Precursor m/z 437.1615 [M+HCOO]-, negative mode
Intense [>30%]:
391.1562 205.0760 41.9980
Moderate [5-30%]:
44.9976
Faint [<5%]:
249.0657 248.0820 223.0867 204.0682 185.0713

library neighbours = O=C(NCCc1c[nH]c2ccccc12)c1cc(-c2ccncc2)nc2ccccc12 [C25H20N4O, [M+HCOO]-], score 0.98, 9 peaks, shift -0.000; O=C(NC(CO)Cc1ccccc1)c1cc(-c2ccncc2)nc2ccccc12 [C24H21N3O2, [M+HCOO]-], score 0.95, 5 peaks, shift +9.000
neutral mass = 392.1637
formula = C25H20N4O
precursor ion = C26H21N4O3-
fragments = 391.1562 C25H19N4O-, 41.9980 CNO-
class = Organoheterocyclic compounds > Quinolines and derivatives > Quinoline carboxamides
smiles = O=C(NCCc1c[nH]c2ccccc12)c1cc(-c2cccnc2)nc2ccccc12
instrument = Orbitrap ID-X
collision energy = NCE 15/20/60 merged
